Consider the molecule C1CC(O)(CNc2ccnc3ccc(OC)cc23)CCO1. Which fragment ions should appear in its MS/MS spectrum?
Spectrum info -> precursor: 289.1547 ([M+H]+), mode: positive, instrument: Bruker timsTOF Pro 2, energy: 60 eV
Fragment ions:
117.0582	29
132.0693	74
144.0691	54
145.0533	31
145.0772	62
159.0686	56
173.0726	100
187.0878	42
225.1034	18
